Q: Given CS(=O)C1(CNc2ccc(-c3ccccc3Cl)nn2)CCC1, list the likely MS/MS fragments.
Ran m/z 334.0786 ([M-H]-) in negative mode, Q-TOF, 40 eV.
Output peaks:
270.0807 100
204.0332 23
106.0661 21
230.0483 9
234.1032 4
101.0062 4
131.0600 2
116.0492 2
Collision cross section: 183.9
